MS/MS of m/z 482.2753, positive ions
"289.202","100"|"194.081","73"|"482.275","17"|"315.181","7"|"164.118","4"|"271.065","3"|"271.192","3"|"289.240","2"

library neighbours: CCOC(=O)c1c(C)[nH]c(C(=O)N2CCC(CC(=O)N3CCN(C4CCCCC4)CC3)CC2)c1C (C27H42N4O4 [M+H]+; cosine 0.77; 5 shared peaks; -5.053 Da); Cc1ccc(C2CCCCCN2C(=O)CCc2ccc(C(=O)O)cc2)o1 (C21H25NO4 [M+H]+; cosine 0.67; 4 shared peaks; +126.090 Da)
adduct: [M+H]+
formula: C26H35N5O4
smiles: CCOC(=O)c1[nH]c(C)c(C(=O)N2CCC(CC(=O)N3CCN(c4ccccn4)CC3)CC2)c1C
instrument: Orbitrap ID-X
collision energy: NCE 20
